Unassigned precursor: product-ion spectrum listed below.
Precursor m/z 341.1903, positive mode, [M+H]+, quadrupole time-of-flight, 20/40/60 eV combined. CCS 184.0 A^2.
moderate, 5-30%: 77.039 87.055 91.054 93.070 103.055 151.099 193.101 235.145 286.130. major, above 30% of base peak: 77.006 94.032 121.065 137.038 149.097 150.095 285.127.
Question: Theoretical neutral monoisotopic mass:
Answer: 340.1821
Question: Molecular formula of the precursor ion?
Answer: C17H29N2O3S+
Question: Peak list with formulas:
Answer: 285.127 C13H21N2O3S+, 150.095 C6H16NOS+, 149.097 C10H13O+, 137.038 C3H9N2O2S+, 121.065 C8H9O+, 103.055 C8H7+, 94.032 C2H8NOS+, 77.006 C2H5OS+
Question: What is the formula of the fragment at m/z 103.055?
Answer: C8H7+
Question: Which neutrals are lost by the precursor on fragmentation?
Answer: C4H8 (butene) to 285.127
Question: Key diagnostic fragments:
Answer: 91.054 = benzyl/tropylium; 77.039 = phenyl
Question: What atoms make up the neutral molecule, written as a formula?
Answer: C17H28N2O3S
Question: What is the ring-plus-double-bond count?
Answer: 5
Question: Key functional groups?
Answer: urea, benzene ring
Question: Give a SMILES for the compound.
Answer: CCOc1cccc(C(C)NC(=O)NCCS(=O)C(C)(C)C)c1
Question: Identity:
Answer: 1-[1-(3-ethoxyphenyl)ethyl]-3-[2-(2-methylpropane-2-sulfinyl)ethyl]urea
